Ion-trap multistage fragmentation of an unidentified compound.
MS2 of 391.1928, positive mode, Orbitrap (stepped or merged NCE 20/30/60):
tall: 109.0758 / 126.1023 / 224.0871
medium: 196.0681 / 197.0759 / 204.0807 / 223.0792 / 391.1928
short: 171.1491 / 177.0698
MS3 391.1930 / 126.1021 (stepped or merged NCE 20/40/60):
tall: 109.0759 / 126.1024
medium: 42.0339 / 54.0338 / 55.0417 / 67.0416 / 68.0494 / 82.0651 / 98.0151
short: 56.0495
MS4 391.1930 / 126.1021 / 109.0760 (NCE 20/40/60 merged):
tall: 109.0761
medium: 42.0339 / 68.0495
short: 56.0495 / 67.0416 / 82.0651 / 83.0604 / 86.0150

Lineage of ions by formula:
C23H24FN4O+, minus C17H12FNO gives C6H12N3+, minus H3N gives C6H9N2+
{"adduct": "[M+H]+", "formula": "C23H23FN4O", "smiles": "Cn1cc(CCNC(=O)CCc2c(-c3ccccc3)[nH]c3ccc(F)cc23)cn1"}
